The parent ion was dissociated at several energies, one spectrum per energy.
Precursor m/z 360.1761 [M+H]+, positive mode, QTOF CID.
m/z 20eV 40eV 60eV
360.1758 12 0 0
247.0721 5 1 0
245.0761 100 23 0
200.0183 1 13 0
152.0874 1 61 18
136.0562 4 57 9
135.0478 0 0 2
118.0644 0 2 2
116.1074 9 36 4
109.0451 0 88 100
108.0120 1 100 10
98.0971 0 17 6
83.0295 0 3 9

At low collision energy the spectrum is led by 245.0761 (C10H14FN2O2S+); at high energy, 109.0451 (C7H6F+) takes over.
Give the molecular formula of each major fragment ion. 245.0761 C10H14FN2O2S+; 200.0183 C8H7FNO2S+; 152.0874 C9H11FN+; 136.0562 C8H7FN+; 116.1074 C6H14NO+; 109.0451 C7H6F+; 108.0120 C2H6NO2S+; 98.0971 C6H12N+
Elemental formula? C16H26FN3O3S
Connectivity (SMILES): c1ccc(C(CNS(=O)(=O)N2CC(C)OC(C)C2)N(C)C)cc1F
What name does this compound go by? N-[2-(dimethylamino)-2-(3-fluorophenyl)ethyl]-2,6-dimethylmorpholine-4-sulfonamide
